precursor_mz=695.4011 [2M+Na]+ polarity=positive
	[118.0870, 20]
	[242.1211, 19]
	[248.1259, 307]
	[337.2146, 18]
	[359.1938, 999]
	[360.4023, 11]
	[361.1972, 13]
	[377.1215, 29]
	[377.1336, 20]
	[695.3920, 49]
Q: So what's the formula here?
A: C18H28N2O4
Q: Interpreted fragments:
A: 359.1938 C18H28N2NaO4+
Q: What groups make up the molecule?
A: carboxylic acid; amide; lactam; piperidine
Q: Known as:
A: 1-(1-cycloheptyl-5-oxopyrrolidine-3-carbonyl)piperidine-2-carboxylic acid
Q: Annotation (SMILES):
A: O=C(O)C1CCCCN1C(=O)C1CC(=O)N(C2CCCCCC2)C1
Q: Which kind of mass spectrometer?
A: Bruker timsTOF Pro 2
Q: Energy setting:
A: 20/40/60 eV combined
Q: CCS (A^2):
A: 253.9
